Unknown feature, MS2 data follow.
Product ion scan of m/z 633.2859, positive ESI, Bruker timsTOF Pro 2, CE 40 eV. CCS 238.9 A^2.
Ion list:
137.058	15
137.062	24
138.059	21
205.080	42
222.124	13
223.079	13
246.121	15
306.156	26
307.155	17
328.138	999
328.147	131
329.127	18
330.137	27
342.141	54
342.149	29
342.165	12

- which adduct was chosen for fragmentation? [2M+Na]+
- Which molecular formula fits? C14H19N5O3
- Which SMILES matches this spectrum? COC1CC(c2nc(C)no2)N(C(=O)C(C)n2cccn2)C1
- Can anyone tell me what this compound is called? 1-[4-methoxy-2-(3-methyl-1,2,4-oxadiazol-5-yl)pyrrolidin-1-yl]-2-(1H-pyrazol-1-yl)propan-1-one
